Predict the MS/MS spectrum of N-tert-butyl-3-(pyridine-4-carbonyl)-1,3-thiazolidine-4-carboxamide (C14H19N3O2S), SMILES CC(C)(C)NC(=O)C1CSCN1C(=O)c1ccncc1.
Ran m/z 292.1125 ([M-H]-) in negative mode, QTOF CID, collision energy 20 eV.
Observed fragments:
158.0646  1.00
165.0112  0.10
246.1246  0.07
CCS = 165.5
